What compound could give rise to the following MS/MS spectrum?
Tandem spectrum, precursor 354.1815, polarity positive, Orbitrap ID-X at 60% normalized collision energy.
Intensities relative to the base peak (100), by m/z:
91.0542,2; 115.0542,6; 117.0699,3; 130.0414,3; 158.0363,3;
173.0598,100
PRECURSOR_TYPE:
[M+H]+
Neutral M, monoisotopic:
353.1739
Precursor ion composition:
C20H24N3O3+
Which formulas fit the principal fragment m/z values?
173.0598 C11H9O2+, 117.0699 C9H9+, 115.0542 C9H7+
Annotation, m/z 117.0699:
C9H9+
Name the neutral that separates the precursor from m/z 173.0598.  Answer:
C9H15N3O
What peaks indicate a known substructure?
91.0542 = benzyl/tropylium
Which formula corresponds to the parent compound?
C20H23N3O3
IHD?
11
Which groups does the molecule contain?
amide, benzene ring, piperidine, furan
Compound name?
2-(5-ethyl-1,2,4-oxadiazol-3-yl)-1-(5-ethyl-1-benzofuran-3-carbonyl)piperidine
Structure, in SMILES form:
CCc1ccc2occ(C(=O)N3CCCCC3c3noc(CC)n3)c2c1
